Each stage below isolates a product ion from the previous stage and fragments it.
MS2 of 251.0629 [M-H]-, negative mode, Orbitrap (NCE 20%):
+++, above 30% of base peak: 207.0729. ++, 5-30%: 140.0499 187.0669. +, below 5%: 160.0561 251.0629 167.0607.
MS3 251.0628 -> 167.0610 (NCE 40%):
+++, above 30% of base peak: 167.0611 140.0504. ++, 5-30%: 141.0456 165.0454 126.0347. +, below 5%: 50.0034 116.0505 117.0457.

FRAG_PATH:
C12H9F2N2O2- -(CH2F2O2)-> C11H7N2-
1. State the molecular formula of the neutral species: C12H10F2N2O2
2. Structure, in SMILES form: Cc1ccccc1-n1ncc(C(=O)O)c1C(F)F
3. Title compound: 5-(difluoromethyl)-1-(2-methylphenyl)-1H-pyrazole-4-carboxylic acid
